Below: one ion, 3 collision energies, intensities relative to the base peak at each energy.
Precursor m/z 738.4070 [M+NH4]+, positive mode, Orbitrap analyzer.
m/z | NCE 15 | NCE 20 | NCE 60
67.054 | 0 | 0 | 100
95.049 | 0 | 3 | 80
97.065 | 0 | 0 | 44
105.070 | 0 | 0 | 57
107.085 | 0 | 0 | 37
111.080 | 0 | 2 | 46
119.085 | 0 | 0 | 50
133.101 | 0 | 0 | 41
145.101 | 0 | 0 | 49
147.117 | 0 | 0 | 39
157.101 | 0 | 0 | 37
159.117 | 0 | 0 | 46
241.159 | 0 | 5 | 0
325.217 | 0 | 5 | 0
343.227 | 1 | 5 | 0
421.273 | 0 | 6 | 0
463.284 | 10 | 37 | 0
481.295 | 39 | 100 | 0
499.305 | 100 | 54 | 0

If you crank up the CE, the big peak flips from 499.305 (C30H43O6+) to 67.054 (C5H7+).
Q: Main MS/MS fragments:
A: 499.305 C30H43O6+, 481.295 C30H41O5+, 463.284 C30H39O4+, 159.117 C12H15+, 157.101 C12H13+, 147.117 C11H15+, 145.101 C11H13+, 133.101 C10H13+
Q: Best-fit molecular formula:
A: C38H56O13
Q: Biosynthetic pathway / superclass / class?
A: Terpenoids; Triterpenoids; Cucurbitane triterpenoids
Q: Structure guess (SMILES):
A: CC(=O)OC(C)(C)C=CC(=O)C(C)(O)C1C(O)CC2(C)C3CC=C4C(CC(OC5OC(CO)C(O)C(O)C5O)C(=O)C4(C)C)C3(C)C(=O)CC12C
Q: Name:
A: Arvenin I
Q: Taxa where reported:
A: Citrullus colocynthis, Iberis umbellata
